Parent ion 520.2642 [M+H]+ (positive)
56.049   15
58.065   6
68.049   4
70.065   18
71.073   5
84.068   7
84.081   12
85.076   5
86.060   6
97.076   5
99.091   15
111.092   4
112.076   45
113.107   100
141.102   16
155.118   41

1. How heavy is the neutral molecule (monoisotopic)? 519.2570
2. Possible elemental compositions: C25H32F3N7O2 (-0.1 ppm), C30H35ClFN5 (+0.8 ppm), C20H38FN9O2S2 (-0.9 ppm), C29H40Cl2FN3 (-2.7 ppm), C22H44F2NO6PS (-5.0 ppm); 110 CHNOPSFCl formulas within 5 ppm
3. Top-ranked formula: C25H32F3N7O2
4. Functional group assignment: amide, tertiary amine, benzene ring, piperidine, piperazine, trifluoromethyl
5. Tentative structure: C(F)(F)(F)c1nnc2n1N=C(N1CCC(c3ccc(OCCN4CCN(C(C)=O)CC4)cc3)CC1)CC2
6. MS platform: Orbitrap ID-X
7. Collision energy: 60% (normalized)
